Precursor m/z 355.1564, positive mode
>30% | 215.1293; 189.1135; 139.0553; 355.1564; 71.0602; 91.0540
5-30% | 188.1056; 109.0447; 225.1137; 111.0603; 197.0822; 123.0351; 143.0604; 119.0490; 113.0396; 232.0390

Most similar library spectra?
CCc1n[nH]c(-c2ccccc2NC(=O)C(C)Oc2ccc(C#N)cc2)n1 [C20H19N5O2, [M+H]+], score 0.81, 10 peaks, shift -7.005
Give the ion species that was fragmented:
[M+H]+
Monoisotopic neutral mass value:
354.1492
What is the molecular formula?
C19H19FN4O2
Major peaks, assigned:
215.1293 C12H15N4+, 189.1135 C10H13N4+, 188.1056 C10H12N4+, 139.0553 C8H8FO+, 91.0540 C7H7+
Any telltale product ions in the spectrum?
109.0447 = fluorobenzyl
Best-matching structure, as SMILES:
CCc1nc(-c2ccccc2NC(=O)C(C)Oc2ccccc2F)n[nH]1
Which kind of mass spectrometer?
Orbitrap ID-X
Collision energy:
stepped or merged NCE 20/30/60
